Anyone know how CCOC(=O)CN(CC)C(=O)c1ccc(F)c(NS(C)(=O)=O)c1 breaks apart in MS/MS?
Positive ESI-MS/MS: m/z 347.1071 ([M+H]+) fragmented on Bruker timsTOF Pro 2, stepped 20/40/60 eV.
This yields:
347.1082  3
301.0663  8
273.0713  6
216.0140  100
137.0278  38
126.0356  2
109.0328  16
Ion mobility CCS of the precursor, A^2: 178.0
